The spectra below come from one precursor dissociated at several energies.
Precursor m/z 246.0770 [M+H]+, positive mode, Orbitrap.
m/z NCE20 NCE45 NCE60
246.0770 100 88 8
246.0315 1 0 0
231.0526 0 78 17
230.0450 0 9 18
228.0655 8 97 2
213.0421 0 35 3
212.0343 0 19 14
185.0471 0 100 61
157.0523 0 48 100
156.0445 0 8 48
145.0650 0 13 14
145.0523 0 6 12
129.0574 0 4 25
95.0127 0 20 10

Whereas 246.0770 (C13H12NO4+) is the most intense fragment under gentle conditions, 157.0523 (C10H7NO+) prevails under harsh ones.
What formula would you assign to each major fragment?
231.0526 C12H9NO4+, 230.0450 C12H8NO4+, 228.0655 C13H10NO3+, 213.0421 C12H7NO3+, 212.0343 C12H6NO3+, 185.0471 C11H7NO2+, 157.0523 C10H7NO+, 156.0445 C10H6NO+
Which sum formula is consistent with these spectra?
C13H11NO4
Give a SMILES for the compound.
O=C(O)c1ccc(-c2ccccc2OC)[nH]c1=O
